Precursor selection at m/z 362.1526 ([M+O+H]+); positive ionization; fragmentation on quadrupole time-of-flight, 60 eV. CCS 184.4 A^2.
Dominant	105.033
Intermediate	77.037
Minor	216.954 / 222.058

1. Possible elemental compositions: C18H23N3O2S (-2.0 ppm), C11H23N9S2 (-4.0 ppm), C15H24FN3O3S (-5.3 ppm), C10H24FN5O5S (+6.3 ppm); 58 CHNOPSFCl formulas within 10 ppm
2. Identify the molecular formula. C18H23N3O2S
3. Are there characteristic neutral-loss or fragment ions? 105.033 = benzoyl, 77.037 = phenyl
4. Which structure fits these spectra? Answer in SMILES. COC1CCN(Cc2csc(CNC(=O)c3ccccc3)n2)CC1
